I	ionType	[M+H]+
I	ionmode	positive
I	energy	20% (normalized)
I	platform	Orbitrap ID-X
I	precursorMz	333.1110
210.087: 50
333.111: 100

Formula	C16H17ClN4O2
Smiles	Cc1ccc(NC(=O)c2ccc(N3CCOCC3)nn2)cc1Cl
